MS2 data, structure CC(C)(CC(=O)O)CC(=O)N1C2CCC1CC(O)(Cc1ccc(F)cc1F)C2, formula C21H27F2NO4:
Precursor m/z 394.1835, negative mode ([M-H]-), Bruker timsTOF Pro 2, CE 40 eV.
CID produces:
+ [below 5%]: [141.0561 / 274.1212 / 197.0771 / 107.0504 / 312.1756 / 274.1268 / 99.0451]
++ [5-30%]: [114.0932 / 97.0651 / 376.1730 / 158.0826 / 214.1028 / 140.0724]
+++ [above 30% of base peak]: [394.1831 / 127.0372]
